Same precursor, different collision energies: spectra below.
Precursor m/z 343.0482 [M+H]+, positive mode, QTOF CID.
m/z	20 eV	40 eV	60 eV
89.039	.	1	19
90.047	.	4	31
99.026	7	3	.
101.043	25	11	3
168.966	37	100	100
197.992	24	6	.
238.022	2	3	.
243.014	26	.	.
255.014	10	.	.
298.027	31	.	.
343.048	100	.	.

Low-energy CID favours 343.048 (C14H20BrN2OS+), whereas high-energy CID favours 168.966 (C7H6Br+).
Q: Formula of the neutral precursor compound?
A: C14H19BrN2OS
Q: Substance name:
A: 2-{[(3-bromophenyl)methyl](thian-4-yl)amino}acetamide
Q: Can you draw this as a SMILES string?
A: NC(=O)CN(Cc1cccc(Br)c1)C1CCSCC1
